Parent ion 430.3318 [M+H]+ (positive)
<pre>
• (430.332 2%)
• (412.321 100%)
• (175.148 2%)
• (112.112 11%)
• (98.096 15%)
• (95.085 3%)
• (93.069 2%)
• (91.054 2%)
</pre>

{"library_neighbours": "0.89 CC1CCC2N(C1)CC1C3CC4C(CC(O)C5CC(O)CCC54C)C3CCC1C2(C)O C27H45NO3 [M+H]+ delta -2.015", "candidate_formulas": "C27H43NO3 (+0.5 ppm), C25H45F2NS (+1.0 ppm), C22H43F4NO2 (+3.6 ppm); 9 CHNOPSFCl formulas within 5 ppm", "formula": "C27H43NO3", "fragments": "412.321 C27H42NO2+; 112.112 C7H14N+; 98.096 C6H12N+", "smiles": "CC1CCC2N(C1)CC1C3CC4C(CC(=O)C5CC(O)CCC54C)C3CCC1C2(C)O", "instrument": "Orbitrap ID-X", "collision_energy": "60% (normalized)"}
